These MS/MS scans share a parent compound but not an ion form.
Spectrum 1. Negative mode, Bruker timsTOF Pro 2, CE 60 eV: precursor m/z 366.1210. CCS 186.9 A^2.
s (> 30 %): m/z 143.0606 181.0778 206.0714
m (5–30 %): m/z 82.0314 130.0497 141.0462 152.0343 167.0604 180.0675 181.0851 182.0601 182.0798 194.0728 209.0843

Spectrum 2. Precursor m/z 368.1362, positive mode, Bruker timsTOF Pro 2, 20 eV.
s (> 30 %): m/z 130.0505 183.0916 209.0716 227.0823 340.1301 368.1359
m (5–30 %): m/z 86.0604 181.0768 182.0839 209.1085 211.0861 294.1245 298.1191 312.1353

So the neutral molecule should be 367.1283 from 366.1210 as [M-H]-; 367.1289 from 368.1362 as [M+H]+.
- Best-fit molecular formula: C18H17N5O4
- Major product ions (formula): from the [M-H]- precursor, 209.0843 C12H9N4-, 194.0728 C12H8N3-, 130.0497 C5H8NO3-, 82.0314 C4H4NO-
- Best-matching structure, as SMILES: Cc1c(C(=O)N2CCOC(C(=O)O)C2)nnn1-c1cccc2cccnc12
